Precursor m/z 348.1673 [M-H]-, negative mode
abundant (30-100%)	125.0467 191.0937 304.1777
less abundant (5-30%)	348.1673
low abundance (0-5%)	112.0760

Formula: C16H23N5O4
Neutral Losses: CO2 (carbon dioxide) to 304.1777
Rdbe: 8
Smiles: CC1(C)CC1(C(=O)O)C(=O)N1CCC(n2cnc(C(N)=O)c2N)CC1
Instrument: Bruker timsTOF Pro 2
Collision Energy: 20 eV
Ccs: 193.5
